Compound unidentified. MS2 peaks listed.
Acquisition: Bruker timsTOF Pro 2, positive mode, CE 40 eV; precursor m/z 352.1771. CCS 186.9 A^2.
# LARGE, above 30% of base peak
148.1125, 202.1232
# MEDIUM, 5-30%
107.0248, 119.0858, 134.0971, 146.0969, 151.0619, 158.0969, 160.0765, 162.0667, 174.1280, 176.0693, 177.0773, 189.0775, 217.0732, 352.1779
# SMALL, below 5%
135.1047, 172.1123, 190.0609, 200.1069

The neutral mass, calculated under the [M+H]+ assumption, is 352.1771 - 1.0073 = 351.1698 Da.
The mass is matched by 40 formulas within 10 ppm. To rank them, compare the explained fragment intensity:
C19H21N5O2 +0.9 ppm, 100%
C16H22FN5O3 -2.4 ppm, 100%
C16H25N5O2S -8.7 ppm, 100%
C14H22ClN9 +3.3 ppm, 91%
Fragment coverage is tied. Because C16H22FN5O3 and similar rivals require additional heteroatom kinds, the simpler C19H21N5O2 is chosen (+0.9 ppm; RDBE 12).
Sub-formulas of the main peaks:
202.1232 C13H16NO+, loss of C6H6N4O
189.0775 C9H9N4O+, loss of C10H13NO
162.0667 C8H8N3O+, loss of C11H14N2O
160.0765 C10H10NO+, loss of C9H12N4O
158.0969 C11H12N+, loss of C8H10N4O2
148.1125 C10H14N+, loss of C9H8N4O2
119.0858 C9H11+, loss of C10H11N5O2
Bond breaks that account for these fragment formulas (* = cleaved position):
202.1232 *C1CCN(c2c(C)cc(C)cc2C)C1=O
189.0775 *CCC(*)Nc1ncnc2onc(C)c12
160.0765 *C(=O)N(*)c1c(C)cc(C)cc1C
158.0969 *CCN(*)c1c(C)cc(C)cc1C
Structure: Cc1cc(C)c(N2CCC(Nc3ncnc4onc(C)c34)C2=O)c(C)c1 (C19H21N5O2).
No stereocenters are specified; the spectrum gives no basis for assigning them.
